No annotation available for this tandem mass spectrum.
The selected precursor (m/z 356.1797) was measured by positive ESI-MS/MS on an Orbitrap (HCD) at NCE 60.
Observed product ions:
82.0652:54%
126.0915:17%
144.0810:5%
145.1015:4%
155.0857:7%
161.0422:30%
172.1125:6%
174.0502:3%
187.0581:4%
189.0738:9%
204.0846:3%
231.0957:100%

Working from [M+H]+: M = 356.1797 - 1.0073 = 355.1724 Da.
Elemental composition C20H25N3OS (+1.7 ppm, RDBE 10), picked from 21 formulas within 5 ppm.
Diagnostic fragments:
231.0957 C13H15N2S+, loss of C7H11NO
126.0915 C7H12NO+, loss of C13H14N2S
82.0652 C5H8N+, loss of C15H18N2OS
The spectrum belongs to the C20H25N3OS compound Cc1sc(NC(=O)CCC2CCNC2)nc1-c1ccc2c(c1)CCC2.
